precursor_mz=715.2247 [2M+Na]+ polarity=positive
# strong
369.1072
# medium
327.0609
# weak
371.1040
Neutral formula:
C12H21F3N2O4S
MS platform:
Bruker timsTOF Pro 2
CE:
40 eV
Collision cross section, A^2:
239.9
